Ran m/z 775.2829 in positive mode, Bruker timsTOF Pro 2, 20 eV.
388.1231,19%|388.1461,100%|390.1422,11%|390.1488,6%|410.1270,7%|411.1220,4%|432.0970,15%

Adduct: [2M+H]+
Formula: C18H21N5O3S
